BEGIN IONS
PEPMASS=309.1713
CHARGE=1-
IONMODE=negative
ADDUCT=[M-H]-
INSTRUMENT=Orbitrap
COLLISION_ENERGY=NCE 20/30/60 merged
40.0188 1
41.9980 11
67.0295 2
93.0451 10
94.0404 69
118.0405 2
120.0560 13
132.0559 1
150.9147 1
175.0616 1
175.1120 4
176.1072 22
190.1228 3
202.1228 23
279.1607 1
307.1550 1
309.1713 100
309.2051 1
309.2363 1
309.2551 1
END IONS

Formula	C18H22N4O
Fragments	202.1228 C13H16NO-; 176.1072 C11H14NO-; 94.0404 C4H4N3-
Smiles	C(=O)(c1ccc(C(C)(C)C)cc1)N1CC(Nc2ccncn2)C1
